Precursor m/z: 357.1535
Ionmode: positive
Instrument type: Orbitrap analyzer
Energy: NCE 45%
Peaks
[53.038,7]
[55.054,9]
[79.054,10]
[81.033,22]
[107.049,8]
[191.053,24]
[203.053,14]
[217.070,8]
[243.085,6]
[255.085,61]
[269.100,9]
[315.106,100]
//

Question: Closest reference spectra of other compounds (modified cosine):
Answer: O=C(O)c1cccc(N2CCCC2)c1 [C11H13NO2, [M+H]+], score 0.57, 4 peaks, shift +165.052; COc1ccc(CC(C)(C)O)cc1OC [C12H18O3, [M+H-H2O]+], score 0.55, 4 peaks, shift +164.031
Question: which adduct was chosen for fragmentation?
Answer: [M+H]+
Question: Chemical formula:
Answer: C16H19F3N4O2
Question: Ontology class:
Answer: Organonitrogen compounds / Amines
Question: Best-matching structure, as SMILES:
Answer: CC1CCN1c1nc(N2CC3C(CC(=O)O)C3C2)cc(C(F)(F)F)n1
Question: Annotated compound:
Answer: Ketohexokinase inhibitor 1
